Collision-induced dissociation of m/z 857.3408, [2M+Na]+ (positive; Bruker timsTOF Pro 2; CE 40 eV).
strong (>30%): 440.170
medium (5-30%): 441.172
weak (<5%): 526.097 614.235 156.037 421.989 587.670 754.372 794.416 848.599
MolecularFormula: C21H22F3N5O. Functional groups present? amide; benzene ring; pyrazole; trifluoromethyl. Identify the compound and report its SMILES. Cc1nn(C)c(C)c1-c1cc(C(=O)NC2CC(c3ccc(C(F)(F)F)cc3)C2)[nH]n1.
